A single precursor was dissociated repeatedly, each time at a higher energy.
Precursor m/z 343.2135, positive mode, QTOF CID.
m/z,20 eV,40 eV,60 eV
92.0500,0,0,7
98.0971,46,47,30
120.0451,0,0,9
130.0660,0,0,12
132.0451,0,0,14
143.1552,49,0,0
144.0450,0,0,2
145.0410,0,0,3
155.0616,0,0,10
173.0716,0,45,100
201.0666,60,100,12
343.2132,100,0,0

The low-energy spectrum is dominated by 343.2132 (C19H27N4O2+), the high-energy spectrum by 173.0716 (C10H9N2O+).
1. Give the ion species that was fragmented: [M+H]+
2. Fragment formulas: 201.0666 C11H9N2O2+; 173.0716 C10H9N2O+; 155.0616 C10H7N2+; 143.1552 C8H19N2+; 98.0971 C6H12N+
3. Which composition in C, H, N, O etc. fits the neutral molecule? C19H26N4O2
4. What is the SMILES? N(C)(C)CC1CCN(C(=O)CCc2nc3ccccc3c(=O)[nH]2)CC1
